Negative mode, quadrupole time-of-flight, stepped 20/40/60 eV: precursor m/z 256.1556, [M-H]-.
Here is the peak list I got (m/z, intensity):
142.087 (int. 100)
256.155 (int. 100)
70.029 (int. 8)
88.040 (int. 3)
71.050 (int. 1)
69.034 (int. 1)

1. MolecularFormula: C13H23NO4
2. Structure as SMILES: CCC(C)(CC(=O)O)NC(=O)C(C)OCC1CC1
3. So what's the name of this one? 3-[2-(cyclopropylmethoxy)propanamido]-3-methylpentanoic acid
